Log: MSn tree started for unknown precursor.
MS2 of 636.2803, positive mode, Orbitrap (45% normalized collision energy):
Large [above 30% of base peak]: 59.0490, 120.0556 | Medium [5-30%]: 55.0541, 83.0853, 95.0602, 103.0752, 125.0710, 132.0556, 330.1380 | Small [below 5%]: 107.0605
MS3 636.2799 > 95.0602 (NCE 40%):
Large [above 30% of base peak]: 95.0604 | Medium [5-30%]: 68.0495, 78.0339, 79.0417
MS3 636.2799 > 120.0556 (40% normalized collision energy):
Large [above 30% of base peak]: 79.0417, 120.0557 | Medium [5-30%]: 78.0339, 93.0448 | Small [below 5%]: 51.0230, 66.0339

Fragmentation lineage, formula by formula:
C30H43ClN5O8+ -(C25H36ClN3O8)-> C5H7N2+
C30H43ClN5O8+ -(C24H37ClN2O8)-> C6H6N3+
1. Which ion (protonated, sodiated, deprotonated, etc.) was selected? [M]+
2. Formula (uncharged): C30H43ClN5O8+
3. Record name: Teglarinad
4. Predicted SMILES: COCCOCCOCCOCCOC(=O)OC[n+]1ccc(NC(=NCCCCCCOc2ccc(Cl)cc2)NC#N)cc1
